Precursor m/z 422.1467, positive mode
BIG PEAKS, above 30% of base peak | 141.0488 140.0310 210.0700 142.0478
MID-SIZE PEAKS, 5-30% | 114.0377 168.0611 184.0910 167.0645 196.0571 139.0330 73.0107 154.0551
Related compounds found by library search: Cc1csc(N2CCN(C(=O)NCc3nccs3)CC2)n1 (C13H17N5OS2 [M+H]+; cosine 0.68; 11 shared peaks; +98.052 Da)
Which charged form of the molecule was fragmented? [M+H]+
Formula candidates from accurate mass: C10H21F6N5O6 (-0.4 ppm), C13H29ClFN5O3S2 (+2.3 ppm), C19H21F2N5O2S (+2.4 ppm), C14H21F6N5OS (+5.5 ppm), C15H24ClN5O7 (+7.1 ppm); 178 CHNOPSFCl formulas within 10 ppm
What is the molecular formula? C19H21F2N5O2S
Give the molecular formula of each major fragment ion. 210.0700 C9H12N3OS+, 196.0571 C10H8F2NO+, 168.0611 C9H8F2N+, 142.0478 C7H6F2N+, 140.0310 C7H4F2N+
Functional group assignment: lactam; urea; benzene ring; piperazine; thiazole; aryl fluoride
Suggested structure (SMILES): Cc1csc(N2CCN(C(=O)NC3CCN(c4c(F)cccc4F)C3=O)CC2)n1
Instrument: Bruker timsTOF Pro 2
Which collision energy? 60 eV
CCS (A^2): 186.7
